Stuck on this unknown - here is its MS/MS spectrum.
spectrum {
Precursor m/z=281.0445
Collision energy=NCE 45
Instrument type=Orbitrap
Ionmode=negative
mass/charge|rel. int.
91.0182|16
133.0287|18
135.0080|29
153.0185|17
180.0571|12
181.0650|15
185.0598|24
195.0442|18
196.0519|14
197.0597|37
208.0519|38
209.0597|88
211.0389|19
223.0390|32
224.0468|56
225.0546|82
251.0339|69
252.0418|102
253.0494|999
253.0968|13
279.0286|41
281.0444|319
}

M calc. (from [M-H]-): 281.0445 + 1.0073 = 282.0518 Da
Accurate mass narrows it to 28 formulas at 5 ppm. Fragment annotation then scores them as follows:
C14H12F2O2S -2.9 ppm, 99%
C5H14F3N4O2PS -3.3 ppm, 99%
C16H10O5 -3.7 ppm, 99%
C7H12FN4O5P -4.1 ppm, 99%
C8H12ClFN4O4 -4.7 ppm, 94%
Parsimony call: C16H10O5 (-3.7 ppm, RDBE 12) beats C14H12F2O2S, which covers the fragments equally but needs more heteroatom kinds.
Sub-formulas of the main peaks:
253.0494 C15H9O4-, loss of carbon monoxide (CO)
252.0418 C15H8O4-, loss of CHO
251.0339 C15H7O4-, loss of formaldehyde (CH2O)
225.0546 C14H9O3-, loss of C2O2
224.0468 C14H8O3-, loss of C2HO2
223.0390 C14H7O3-, loss of C2H2O2
209.0597 C14H9O2-, loss of C2O3
208.0519 C14H8O2-, loss of C2HO3
Biosynthetic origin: Shikimates and Phenylpropanoids / Isoflavonoids / Isoflavones
What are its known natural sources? Trifolium pratense, Spatholobus suberectus, among others
Output: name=Pseudobaptigenin; formula=C16H10O5; smiles=O=c1c(-c2ccc3c(c2)OCO3)coc2cc(O)ccc12
